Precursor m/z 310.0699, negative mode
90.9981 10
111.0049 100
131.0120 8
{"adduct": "[M-H]-", "candidate_formulas": "C15H12F3NO3 (+0.8 ppm), C12H17Cl2F2N3 (+1.3 ppm), C9H18Cl2F3N3O (-2.3 ppm), C7H17ClF3N5OS (-7.3 ppm); 59 CHNOPSFCl formulas within 10 ppm", "formula": "C15H12F3NO3", "fragments": "131.0120 C6H2F3-; 111.0049 C6HF2-; 90.9981 C6F-", "smiles": "COc1ccc(NC(=O)c2c(F)ccc(F)c2F)cc1CO", "instrument": "Bruker timsTOF Pro 2", "collision_energy": "60 eV", "ccs": "170.9"}
